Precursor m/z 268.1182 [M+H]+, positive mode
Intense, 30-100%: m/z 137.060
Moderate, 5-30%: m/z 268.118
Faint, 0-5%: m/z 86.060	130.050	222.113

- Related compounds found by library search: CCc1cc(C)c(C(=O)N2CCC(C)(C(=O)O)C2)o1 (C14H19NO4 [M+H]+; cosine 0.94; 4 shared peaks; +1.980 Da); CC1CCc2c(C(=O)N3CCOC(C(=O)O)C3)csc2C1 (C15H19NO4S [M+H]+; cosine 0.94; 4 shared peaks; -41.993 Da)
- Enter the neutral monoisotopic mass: 267.1107
- Which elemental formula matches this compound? C13H17NO5
- What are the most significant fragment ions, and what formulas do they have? 222.113 C12H16NO3+, 137.060 C8H9O2+, 86.060 C4H8NO+
- Which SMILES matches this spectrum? c1(C)cc(CC)oc1C(=O)N1CCOC(C(=O)O)C1
- MS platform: Bruker timsTOF Pro 2
- Energy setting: 20 eV
- CCS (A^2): 157.7
